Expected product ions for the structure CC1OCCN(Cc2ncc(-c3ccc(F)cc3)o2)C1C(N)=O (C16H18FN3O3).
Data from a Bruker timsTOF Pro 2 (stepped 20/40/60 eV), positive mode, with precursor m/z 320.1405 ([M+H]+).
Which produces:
strong (>30%): 176.0523 [C10H7FNO+] 121.0459
medium (5-30%): 275.1200 [C15H16FN2O2+] 101.0395 123.0255 100.0766 [C5H10NO+] 320.1415 [C16H19FN3O3+] 99.0686 [C5H9NO+]
